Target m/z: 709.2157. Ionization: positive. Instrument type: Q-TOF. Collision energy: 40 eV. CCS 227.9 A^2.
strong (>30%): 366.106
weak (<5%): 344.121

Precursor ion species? [2M+Na]+
Deduce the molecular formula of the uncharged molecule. C15H16F3N3O3
